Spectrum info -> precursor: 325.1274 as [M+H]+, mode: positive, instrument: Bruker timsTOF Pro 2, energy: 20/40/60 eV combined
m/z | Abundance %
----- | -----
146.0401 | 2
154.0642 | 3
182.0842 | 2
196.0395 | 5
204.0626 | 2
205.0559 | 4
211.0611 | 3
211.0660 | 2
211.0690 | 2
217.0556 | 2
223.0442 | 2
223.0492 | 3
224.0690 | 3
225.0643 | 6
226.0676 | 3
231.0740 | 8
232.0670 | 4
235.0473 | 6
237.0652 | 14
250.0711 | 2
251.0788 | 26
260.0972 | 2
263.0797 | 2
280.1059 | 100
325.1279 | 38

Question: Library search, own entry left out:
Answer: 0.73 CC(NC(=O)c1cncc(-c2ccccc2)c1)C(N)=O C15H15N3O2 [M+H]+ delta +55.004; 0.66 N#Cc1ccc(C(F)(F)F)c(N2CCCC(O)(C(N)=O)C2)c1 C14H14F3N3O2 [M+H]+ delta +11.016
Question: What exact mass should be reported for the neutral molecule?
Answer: 324.1198
Question: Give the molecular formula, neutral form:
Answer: C15H15F3N4O
Question: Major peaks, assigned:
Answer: 280.1059 C14H13F3N3+; 251.0788 C13H10F3N2+; 237.0652 C12H8F3N2+; 235.0473 C12H6F3N2+; 225.0643 C11H8F3N2+
Question: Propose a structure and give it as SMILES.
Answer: NC(=O)C1CN(c2cc(C(F)(F)F)nc3ccccc23)CCN1
